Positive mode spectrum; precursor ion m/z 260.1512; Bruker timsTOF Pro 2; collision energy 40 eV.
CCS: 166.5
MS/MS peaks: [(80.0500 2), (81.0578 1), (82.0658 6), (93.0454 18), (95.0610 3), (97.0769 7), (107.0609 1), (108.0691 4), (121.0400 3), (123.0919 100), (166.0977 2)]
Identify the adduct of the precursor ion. [M+H]+
Anyone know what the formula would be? C13H17N5O
What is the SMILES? Cc1cnc(C(=O)NC(C)c2cnn(C)c2C)cn1
Best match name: N-[1-(1,5-dimethyl-1H-pyrazol-4-yl)ethyl]-5-methylpyrazine-2-carboxamide
